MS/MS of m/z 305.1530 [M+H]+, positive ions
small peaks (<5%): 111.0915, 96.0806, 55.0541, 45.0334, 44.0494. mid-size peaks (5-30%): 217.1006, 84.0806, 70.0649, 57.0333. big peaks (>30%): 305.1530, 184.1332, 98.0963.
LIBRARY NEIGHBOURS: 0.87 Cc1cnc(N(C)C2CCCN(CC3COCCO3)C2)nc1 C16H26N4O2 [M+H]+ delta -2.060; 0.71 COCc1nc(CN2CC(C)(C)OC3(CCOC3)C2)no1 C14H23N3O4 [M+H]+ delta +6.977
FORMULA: C13H24N2O4S
FRAGMENTS: 217.1006 C9H17N2O2S+, 184.1332 C10H18NO2+, 98.0963 C6H12N+
DIAGNOSTIC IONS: 84.0806 = tetrahydropyridinium (piperidine type)
SMILES: O=S(=O)(NC1CCCN(CC2COCCO2)C1)C1CC1
NAME: N-{1-[(1,4-dioxan-2-yl)methyl]piperidin-3-yl}cyclopropanesulfonamide
INSTRUMENT: Orbitrap ID-X
COLLISION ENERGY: merged NCE 20/45/60
